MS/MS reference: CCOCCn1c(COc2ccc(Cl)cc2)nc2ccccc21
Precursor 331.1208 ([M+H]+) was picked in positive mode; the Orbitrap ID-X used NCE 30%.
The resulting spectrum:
[132.068, 1000], [160.099, 856], [331.121, 215], [175.087, 89], [203.118, 64], [159.091, 40], [118.065, 30]
